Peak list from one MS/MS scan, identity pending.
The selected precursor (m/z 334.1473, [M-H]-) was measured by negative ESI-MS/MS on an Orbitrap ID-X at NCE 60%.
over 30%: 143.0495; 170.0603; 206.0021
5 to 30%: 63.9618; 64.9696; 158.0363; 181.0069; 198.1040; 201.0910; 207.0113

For [M-H]- the neutral molecule weighs 334.1473 + 1.0073 = 335.1546.
Even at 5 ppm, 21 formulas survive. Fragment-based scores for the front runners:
C18H25NO3S -2.8 ppm, 79%
C16H19F2N5O -3.6 ppm, 58%
C18H22FNO4 +3.8 ppm, 61%
C18H25NO3S accounts for m/z 64.9696 as HO2S-, something the runner-up C18H22FNO4 cannot do.
The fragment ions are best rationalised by C18H25NO3S (delta -2.8 ppm, RDBE 7).
Formulas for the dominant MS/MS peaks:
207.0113 C10H7O3S-, loss of C8H17N
198.1040 C14H14O-, loss of C4H10NO2S
143.0495 C10H7O-, loss of C8H17NO2S
64.9696 HO2S-, loss of C18H23NO
63.9618 O2S-, loss of C18H24NO
The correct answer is 6-butoxy-N-isobutyl-2-naphthalenesulfonamide, C18H25NO3S, SMILES c1(OCCCC)ccc2cc(S(=O)(=O)NCC(C)C)ccc2c1.
